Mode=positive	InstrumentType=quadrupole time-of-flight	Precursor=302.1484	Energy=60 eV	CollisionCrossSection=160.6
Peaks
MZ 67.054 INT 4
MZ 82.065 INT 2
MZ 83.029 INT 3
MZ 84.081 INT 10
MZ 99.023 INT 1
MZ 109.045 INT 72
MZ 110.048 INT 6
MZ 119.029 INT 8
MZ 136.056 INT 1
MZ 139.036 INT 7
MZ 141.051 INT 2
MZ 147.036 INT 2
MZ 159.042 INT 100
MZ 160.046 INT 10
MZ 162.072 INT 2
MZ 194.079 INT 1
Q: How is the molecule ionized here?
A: [M+H]+
Q: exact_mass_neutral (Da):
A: 301.1402
Q: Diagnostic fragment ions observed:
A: 84.081 = tetrahydropyridinium (piperidine type)
Q: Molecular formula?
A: C14H18F3N3O
Q: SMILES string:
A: c1cccc(CNC2CCN(C(N)=O)CC2)c1C(F)(F)F
